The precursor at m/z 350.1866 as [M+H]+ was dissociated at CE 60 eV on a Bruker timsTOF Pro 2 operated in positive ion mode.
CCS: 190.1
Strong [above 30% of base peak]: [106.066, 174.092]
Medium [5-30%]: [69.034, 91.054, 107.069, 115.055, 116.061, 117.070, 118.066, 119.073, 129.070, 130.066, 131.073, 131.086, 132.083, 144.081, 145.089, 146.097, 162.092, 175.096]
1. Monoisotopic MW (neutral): 349.1790
2. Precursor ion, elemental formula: C21H24N3O2+
3. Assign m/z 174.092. C11H12NO+
4. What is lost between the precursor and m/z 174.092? C10H12N2O
5. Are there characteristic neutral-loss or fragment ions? 91.054 = benzyl/tropylium
6. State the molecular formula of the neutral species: C21H23N3O2
7. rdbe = 12
8. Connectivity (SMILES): O=C1CCCN1c1ccc(CNC(=O)N2CCC2c2ccccc2)cc1
